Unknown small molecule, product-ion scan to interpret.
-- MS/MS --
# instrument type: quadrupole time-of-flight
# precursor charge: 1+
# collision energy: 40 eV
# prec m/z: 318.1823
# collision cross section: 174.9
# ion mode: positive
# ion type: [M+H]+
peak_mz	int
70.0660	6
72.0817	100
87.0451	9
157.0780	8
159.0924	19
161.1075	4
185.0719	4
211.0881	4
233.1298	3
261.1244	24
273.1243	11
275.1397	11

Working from [M+H]+: M = 318.1823 - 1.0073 = 317.1750 Da.
The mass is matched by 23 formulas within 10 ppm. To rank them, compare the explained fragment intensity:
C17H23N3O3 +3.4 ppm, 98%
C8H25FN7O3P +3.1 ppm, 96%
C10H20FN9O2 +8.3 ppm, 90%
Note: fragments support C17H23N3O3 best. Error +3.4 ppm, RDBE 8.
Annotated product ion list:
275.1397 C15H19N2O3+, loss of C2H5N
273.1243 C15H17N2O3+, loss of dimethylamine or ethylamine (C2H7N)
261.1244 C14H17N2O3+, loss of C3H7N
185.0719 C11H9N2O+, loss of C6H15NO2
159.0924 C10H11N2+, loss of C7H13NO3
157.0780 C10H9N2+, loss of C7H15NO3
87.0451 C4H7O2+, loss of C13H17N3O
72.0817 C4H10N+, loss of C13H14N2O3
70.0660 C4H8N+, loss of C13H16N2O3
Fragments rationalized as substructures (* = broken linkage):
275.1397 *CCn1ccc2ccc(NC(=O)C3COCCO3)cc21
273.1243 *CCn1ccc2ccc(NC(=O)C3COCCO3)cc21
261.1244 *Cn1ccc2ccc(NC(=O)C3COCCO3)cc21
185.0719 *CCn1ccc2ccc(NC(*)=O)cc21
Best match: CN(C)CCn1ccc2ccc(NC(=O)C3COCCO3)cc21 [C17H23N3O3]
